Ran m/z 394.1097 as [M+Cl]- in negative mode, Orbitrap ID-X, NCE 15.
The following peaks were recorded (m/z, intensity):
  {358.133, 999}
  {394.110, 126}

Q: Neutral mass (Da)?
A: 359.1401
Q: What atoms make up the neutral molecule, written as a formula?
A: C19H22ClN3O2
Q: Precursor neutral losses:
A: ClH (hydrogen chloride) to 358.133
Q: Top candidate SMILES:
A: C(C)(=O)NC1CCC(NC(=O)c2cc(-c3ccc(Cl)cc3)c[nH]2)CC1
Q: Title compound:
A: 4-(4-chlorophenyl)-N-(4-acetamidocyclohexyl)-1H-pyrrole-2-carboxamide
